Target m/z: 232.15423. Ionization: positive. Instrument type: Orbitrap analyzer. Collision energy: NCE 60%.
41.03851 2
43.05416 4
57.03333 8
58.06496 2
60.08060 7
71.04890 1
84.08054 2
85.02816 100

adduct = [M]+
formula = C11H22NO4+
diagnostic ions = 85.02816 = acylcarnitine marker; 60.08060 = protonated trimethylamine
class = Fatty Acyls / Fatty acid esters
smiles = CCCC(=O)OC(CC(=O)O)C[N+](C)(C)C
name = O-Butanoylcarnitine
reported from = Homo sapiens, Caenorhabditis elegans
